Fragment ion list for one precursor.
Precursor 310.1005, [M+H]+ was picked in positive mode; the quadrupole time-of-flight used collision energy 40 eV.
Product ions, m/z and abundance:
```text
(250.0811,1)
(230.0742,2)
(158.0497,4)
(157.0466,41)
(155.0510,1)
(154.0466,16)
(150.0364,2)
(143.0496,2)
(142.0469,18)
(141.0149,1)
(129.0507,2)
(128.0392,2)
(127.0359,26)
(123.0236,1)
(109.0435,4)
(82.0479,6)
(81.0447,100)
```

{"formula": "C14H13F2N3O3", "smiles": "COC(=O)C(NC(=O)Cn1cccn1)c1cc(F)ccc1F"}
